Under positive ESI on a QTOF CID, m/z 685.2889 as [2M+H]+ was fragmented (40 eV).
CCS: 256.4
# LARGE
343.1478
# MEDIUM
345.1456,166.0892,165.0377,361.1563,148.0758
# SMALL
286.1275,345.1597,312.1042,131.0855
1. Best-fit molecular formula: C19H22N2O2S
2. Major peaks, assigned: 165.0377 C9H9OS+; 148.0758 C9H10NO+
3. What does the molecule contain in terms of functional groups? amide, benzene ring, thiophene
4. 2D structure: CNC(=O)c1ccc(CN(C)C(=O)c2cc3c(s2)CCCC3)cc1
5. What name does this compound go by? N-methyl-N-{[4-(methylcarbamoyl)phenyl]methyl}-4,5,6,7-tetrahydro-1-benzothiophene-2-carboxamide
